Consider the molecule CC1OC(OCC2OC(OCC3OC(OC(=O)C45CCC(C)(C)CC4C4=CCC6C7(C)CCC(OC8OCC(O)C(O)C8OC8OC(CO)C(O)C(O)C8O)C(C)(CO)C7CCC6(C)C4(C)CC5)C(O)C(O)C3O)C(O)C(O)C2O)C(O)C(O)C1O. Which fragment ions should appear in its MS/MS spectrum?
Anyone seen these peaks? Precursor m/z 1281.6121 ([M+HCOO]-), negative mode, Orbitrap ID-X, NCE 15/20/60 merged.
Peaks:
strong (>30%): 71.0131 89.0241 101.0242
